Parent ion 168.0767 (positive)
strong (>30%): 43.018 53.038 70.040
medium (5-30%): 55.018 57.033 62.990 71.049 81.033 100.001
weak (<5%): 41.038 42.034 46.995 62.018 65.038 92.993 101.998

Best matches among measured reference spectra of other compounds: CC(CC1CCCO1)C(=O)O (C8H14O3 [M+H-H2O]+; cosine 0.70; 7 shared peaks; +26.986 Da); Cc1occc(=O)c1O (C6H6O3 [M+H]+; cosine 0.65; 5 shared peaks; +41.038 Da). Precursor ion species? [M+H]+. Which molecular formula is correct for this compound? C7H9N3O2. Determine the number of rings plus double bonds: 5. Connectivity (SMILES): O=C(O)C1CC(n2ccnn2)C1. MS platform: Orbitrap ID-X. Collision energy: 60% (normalized).
